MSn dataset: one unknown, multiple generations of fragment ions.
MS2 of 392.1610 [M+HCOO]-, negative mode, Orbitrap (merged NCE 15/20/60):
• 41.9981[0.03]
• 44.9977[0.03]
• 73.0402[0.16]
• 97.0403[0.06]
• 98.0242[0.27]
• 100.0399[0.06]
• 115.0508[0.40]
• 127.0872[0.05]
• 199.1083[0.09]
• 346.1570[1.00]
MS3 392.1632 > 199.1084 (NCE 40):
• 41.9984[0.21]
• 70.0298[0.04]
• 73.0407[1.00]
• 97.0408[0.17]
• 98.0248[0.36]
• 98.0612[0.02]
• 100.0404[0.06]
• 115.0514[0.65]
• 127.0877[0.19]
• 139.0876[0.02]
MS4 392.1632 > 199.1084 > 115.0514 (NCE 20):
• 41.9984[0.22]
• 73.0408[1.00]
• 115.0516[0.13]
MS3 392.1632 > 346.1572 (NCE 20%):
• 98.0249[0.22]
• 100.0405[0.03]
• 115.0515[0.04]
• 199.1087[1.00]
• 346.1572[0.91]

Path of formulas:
C19H23FN3O5- -(C10H8FNO2)-> C9H15N2O3- -(C5H8O)-> C4H7N2O2-
C19H23FN3O5- -(CH2O2)-> C18H21FN3O3-
Question: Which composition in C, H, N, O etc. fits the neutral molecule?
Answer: C18H22FN3O3
Question: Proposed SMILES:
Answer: CC(=O)NC(Cc1c[nH]c2cc(F)ccc12)C(=O)N1CCC(CO)C1
